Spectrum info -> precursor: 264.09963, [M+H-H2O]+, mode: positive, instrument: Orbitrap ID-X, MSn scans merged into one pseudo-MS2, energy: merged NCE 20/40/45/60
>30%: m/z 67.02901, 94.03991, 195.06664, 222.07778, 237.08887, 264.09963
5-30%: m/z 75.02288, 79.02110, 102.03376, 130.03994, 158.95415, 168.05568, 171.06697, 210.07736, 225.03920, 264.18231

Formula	C13H11N7O
Smiles	Nc1nccnc1C(=O)Nc1ccccc1-c1ncn[nH]1
